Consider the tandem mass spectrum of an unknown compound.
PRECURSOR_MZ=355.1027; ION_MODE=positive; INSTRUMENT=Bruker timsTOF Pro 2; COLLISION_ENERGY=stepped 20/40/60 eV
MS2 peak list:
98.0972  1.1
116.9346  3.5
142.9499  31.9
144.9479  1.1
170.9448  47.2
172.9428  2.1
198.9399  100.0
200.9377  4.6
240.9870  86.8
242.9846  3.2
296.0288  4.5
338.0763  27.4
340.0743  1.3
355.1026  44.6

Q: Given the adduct [M+H]+, what is the neutral mass? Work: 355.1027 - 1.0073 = 354.0954 Da.
Elemental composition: C16H23BrN2O2, +3.2 ppm, RDBE 6.
Subformula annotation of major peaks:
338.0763 C16H21BrNO2+, loss of ammonia (H3N)
240.9870 C10H10BrO2+, loss of C6H14N2
198.9399 C7H4BrO2+, loss of C9H20N2
170.9448 C6H4BrO+, loss of C10H20N2O
142.9499 C5H4Br+, loss of C11H20N2O2
Product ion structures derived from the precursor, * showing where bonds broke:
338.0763 *C1CCN(C(=O)c2cc(Br)cc(OC(C)C)c2)C(C)C1
240.9870 *C(=O)c1cc(Br)cc(OC(C)C)c1
198.9399 *Oc1cc(Br)cc(C(*)=O)c1
170.9448 *Oc1cc(*)cc(Br)c1
Compound: 1-[3-bromo-5-(propan-2-yloxy)benzoyl]-2-methylpiperidin-4-amine. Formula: C16H23BrN2O2. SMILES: CC(C)Oc1cc(Br)cc(C(=O)N2CCC(N)CC2C)c1.
